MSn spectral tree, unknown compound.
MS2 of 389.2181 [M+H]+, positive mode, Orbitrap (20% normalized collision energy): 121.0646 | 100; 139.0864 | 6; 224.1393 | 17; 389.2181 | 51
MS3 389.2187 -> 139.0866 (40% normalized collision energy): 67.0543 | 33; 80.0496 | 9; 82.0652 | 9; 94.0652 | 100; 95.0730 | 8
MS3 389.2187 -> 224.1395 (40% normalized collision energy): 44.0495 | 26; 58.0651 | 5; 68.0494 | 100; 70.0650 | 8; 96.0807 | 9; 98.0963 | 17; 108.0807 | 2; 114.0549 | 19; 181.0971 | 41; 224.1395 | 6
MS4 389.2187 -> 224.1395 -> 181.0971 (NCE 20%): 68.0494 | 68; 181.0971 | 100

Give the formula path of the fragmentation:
C20H29N4O4+ -(C13H18N2O3)-> C7H11N2O+
C20H29N4O4+ -(C9H11NO2)-> C11H18N3O2+ -(C2H5N)-> C9H13N2O2+
Formula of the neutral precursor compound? C20H28N4O4. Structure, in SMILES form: COc1ccc(CNC(=O)CN2CCC(N3C(=O)OC4CNCC43)CC2)cc1.
